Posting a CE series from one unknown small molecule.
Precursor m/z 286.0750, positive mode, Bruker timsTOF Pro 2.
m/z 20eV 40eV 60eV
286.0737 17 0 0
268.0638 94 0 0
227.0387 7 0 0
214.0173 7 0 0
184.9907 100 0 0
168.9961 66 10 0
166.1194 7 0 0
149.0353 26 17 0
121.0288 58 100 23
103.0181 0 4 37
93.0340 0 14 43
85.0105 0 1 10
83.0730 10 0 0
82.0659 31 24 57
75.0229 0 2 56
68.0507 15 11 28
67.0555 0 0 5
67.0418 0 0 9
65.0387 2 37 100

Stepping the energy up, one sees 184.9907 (C7H5O4S+) lose its lead to 65.0387 (C5H5+).
1. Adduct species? [M+H]+
2. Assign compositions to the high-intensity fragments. 268.0638 C12H14NO4S+, 184.9907 C7H5O4S+, 168.9961 C7H5O3S+, 121.0288 C7H5O2+, 103.0181 C7H3O+, 93.0340 C6H5O+, 83.0730 C5H9N+, 82.0659 C5H8N+
3. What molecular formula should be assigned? C12H15NO5S
4. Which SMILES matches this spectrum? CCC1(O)CN(S(=O)(=O)c2ccc(C(=O)O)cc2)C1
